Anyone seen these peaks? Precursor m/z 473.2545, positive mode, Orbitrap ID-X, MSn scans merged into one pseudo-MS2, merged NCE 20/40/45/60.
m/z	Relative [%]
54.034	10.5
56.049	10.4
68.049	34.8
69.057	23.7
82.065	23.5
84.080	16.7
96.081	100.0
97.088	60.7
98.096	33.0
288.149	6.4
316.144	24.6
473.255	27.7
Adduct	[M+H]+
Neutral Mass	472.2474
Formula	C28H32N4O3
Fragments	97.088 C6H11N+; 96.081 C6H10N+; 68.049 C4H6N+
Class	Benzenoids / Phenol ethers
Groups	tertiary amine; aniline nitrogen; benzene ring; pyrrolidine; pyrimidine
Smiles	C1=CCOCc2cc(ccc2OCCN2CCCC2)Nc2nccc(n2)-c2cccc(c2)COC1
Name	Pacritinib
